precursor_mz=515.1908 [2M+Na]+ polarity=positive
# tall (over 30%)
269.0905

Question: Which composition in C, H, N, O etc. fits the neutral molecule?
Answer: C13H14N2O3
Question: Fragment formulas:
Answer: 269.0905 C13H14N2NaO3+
Question: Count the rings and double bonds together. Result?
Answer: 8
Question: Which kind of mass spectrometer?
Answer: Bruker timsTOF Pro 2
Question: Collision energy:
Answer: stepped 20/40/60 eV
Question: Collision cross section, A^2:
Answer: 209.1
